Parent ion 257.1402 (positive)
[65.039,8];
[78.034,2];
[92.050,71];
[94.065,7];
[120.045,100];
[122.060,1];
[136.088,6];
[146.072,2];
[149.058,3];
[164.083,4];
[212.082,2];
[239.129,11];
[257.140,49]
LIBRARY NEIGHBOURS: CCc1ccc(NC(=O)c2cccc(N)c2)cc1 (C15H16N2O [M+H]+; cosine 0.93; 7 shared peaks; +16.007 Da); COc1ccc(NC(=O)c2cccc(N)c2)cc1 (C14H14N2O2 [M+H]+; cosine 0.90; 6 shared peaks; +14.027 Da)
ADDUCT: [M+H]+
NEUTRAL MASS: 256.1324
FORMULA: C14H16N4O
FRAGMENTS: 239.129 C14H15N4+; 164.083 C8H10N3O+; 136.088 C7H10N3+; 120.045 C7H6NO+; 94.065 C6H8N+; 92.050 C6H6N+
SMILES: Cc1ccc(C(=O)Nc2cccnc2N(C)C)cn1
INSTRUMENT: Bruker timsTOF Pro 2
COLLISION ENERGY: stepped 20/40/60 eV
CCS: 159.8
